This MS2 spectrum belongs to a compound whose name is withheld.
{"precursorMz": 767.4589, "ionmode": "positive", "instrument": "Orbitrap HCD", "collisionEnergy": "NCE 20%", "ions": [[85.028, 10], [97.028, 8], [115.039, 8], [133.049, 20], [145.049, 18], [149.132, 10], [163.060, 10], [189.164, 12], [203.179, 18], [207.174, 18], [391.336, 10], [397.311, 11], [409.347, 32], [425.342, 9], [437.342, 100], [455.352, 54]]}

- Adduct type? [M+H]+
- Neutral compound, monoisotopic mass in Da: 766.4503
- Give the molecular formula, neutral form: C41H66O13
- Double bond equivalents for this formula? 9
- Superclass/class: Prenol lipids / Triterpenoids
- NPClassifier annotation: Terpenoids; Triterpenoids; Oleanane triterpenoids
- Compound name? Cauloside C
- Structure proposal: CC1(C)CCC2(C(=O)O)CCC3(C)C(=CCC4C5(C)CCC(OC6OCC(O)C(O)C6OC6OC(CO)C(O)C(O)C6O)C(C)(CO)C5CCC43C)C2C1
